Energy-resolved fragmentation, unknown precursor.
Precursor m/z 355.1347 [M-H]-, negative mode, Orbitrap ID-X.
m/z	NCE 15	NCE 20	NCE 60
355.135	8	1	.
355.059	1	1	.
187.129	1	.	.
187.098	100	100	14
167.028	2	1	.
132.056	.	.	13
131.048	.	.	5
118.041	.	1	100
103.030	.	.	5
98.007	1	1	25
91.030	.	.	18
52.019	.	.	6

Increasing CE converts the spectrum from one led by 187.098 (C10H11N4-) to one led by 118.041 (C6H4N3-).
Major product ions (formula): 187.098 C10H11N4-; 132.056 C7H6N3-; 118.041 C6H4N3-; 98.007 C4H4NS-; 91.030 C5H3N2-. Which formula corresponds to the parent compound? C17H20N6OS. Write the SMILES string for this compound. Cc1csc(C(C)NC(=O)N2CCN(c3ccc(C#N)cn3)CC2)n1.
